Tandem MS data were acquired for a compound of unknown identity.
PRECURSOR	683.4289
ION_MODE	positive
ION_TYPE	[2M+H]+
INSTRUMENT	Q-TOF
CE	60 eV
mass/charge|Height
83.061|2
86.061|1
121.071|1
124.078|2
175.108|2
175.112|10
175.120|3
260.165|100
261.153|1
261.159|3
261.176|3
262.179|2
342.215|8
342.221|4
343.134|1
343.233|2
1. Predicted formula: C20H27N3O2
2. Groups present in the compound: amide; methoxy; benzene ring; imidazole
3. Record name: 1-(4-methoxyphenyl)-N-[3-(2-methyl-1H-imidazol-1-yl)propyl]cyclopentane-1-carboxamide
4. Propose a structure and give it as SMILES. COc1ccc(C2(C(=O)NCCCn3ccnc3C)CCCC2)cc1
